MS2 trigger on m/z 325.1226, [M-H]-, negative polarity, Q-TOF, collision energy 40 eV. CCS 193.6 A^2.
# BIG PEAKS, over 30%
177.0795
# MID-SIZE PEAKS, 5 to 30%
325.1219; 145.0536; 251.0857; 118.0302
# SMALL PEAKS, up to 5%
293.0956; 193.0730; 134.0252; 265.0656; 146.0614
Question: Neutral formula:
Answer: C15H22N2O4S
Question: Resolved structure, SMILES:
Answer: COCCC(=O)Nc1ccc(S(=O)(=O)NC2CCCC2)cc1
Question: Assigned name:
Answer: N-[4-(cyclopentylsulfamoyl)phenyl]-3-methoxypropanamide
